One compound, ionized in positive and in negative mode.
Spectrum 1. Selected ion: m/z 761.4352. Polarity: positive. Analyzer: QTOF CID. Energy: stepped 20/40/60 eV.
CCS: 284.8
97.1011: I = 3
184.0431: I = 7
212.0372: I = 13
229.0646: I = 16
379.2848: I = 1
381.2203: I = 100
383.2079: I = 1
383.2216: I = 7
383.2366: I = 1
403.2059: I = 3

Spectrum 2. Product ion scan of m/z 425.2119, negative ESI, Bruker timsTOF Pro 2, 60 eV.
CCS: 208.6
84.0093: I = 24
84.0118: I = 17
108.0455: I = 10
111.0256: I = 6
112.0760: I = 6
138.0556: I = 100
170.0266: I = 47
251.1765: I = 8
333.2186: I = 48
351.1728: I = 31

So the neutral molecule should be 380.2140 from 761.4352 as [2M+H]+, 380.2137 from 425.2119 as [M+HCOO]-.
- Proposed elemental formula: C20H32N2O3S
- Which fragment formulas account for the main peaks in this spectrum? from the [2M+H]+ precursor, 381.2203 C20H33N2O3S+, 212.0372 C9H10NO3S+, 184.0431 C8H10NO2S+
- Proposed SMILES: CCC(C)(C)C1CCC(NC(=O)CN2C(=O)CC3(CCSC3)C2=O)CC1
